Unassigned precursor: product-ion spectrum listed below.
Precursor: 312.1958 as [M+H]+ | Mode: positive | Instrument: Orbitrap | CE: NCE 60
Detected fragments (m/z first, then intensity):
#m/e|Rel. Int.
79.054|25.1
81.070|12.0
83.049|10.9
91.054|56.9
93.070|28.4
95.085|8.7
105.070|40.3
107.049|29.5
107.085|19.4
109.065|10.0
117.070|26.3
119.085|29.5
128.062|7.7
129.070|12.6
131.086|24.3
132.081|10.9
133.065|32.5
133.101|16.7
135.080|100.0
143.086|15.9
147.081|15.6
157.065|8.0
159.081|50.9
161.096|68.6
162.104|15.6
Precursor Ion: C20H26NO2+
Formula: C20H25NO2
Class: Oxosteroids
Smiles: CC12CCC3=C4CCC(=O)C=C4CCC3C1CCC2(O)CC#N
Name: Dienogest
